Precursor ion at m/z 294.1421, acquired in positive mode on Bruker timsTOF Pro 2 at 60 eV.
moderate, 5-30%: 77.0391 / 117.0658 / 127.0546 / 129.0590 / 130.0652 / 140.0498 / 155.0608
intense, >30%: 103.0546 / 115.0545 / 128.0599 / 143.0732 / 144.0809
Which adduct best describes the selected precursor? [M+H]+. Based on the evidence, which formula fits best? C15H17F2N3O. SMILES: Cn1nccc1-c1ccccc1CN1CC(O)(C(F)F)C1.
